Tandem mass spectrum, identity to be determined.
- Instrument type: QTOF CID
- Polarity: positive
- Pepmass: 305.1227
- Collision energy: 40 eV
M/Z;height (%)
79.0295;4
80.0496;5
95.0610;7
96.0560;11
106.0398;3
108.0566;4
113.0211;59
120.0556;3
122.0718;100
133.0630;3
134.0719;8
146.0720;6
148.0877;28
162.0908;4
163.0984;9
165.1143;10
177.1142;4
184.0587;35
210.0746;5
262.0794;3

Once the [M+H]+ adduct is accounted for, M = 305.1227 - 1.0073 = 304.1154 Da.
Mass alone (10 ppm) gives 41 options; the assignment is C12H15F3N4O2, error +2.3 ppm, RDBE 6.
Given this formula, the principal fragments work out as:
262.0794 C10H11F3N3O2+, loss of C2H5N
210.0746 C8H11F3NO2+, loss of C4H5N3
184.0587 C6H9F3NO2+, loss of C6H7N3
122.0718 C6H8N3+, loss of C6H8F3NO2
120.0556 C6H6N3+, loss of C6H10F3NO2
113.0211 C3H4F3O+, loss of C9H12N4O
96.0560 C4H6N3+, loss of C8H10F3NO2
80.0496 C5H6N+, loss of C7H10F3N3O2
79.0295 C4H3N2+, loss of C8H13F3N2O2
Conclusion: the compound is O=C(COCC(F)(F)F)N1CCN(c2ncccn2)CC1, formula C12H15F3N4O2.
